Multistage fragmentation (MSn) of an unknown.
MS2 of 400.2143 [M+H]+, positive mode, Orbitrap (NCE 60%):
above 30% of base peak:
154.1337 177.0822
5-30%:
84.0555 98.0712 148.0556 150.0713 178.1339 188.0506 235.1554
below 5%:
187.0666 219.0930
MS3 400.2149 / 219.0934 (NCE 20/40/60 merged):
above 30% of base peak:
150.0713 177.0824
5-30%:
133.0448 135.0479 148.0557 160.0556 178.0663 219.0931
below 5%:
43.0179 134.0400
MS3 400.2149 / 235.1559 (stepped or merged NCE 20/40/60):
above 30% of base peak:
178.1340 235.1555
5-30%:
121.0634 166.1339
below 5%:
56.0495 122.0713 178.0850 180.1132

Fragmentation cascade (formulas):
C21H27FN5O2+, minus C9H15N3O gives C12H12FN2O+
C21H27FN5O2+, minus C9H8FNO gives C12H19N4O+
Formula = C21H26FN5O2
Name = N-[3-(2,2-dimethylpropyl)-1H-pyrazol-5-yl]-2-acetamido-3-(6-fluoro-1H-indol-3-yl)propanamide
Smiles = CC(=O)NC(Cc1c[nH]c2cc(F)ccc12)C(=O)Nc1cc(CC(C)(C)C)[nH]n1
